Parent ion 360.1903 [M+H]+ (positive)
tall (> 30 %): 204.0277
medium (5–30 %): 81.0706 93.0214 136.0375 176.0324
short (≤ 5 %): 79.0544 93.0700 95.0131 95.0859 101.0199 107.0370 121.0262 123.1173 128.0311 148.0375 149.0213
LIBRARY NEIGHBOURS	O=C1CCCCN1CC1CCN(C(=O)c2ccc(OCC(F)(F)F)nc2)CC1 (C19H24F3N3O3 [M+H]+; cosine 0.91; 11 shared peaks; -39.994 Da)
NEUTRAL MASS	359.1821
FORMULA	C17H24F3N3O2
FRAGMENTS	204.0277 C8H5F3NO2+, 176.0324 C7H5F3NO+, 95.0859 C7H11+, 93.0214 C5H3NO+, 81.0706 C6H9+, 79.0544 C6H7+
SMILES	c1(C(=O)NC2CC(C)(C)NC(C)(C)C2)ccc(OCC(F)(F)F)nc1
INSTRUMENT	Bruker timsTOF Pro 2
COLLISION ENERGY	60 eV
CCS	186.4
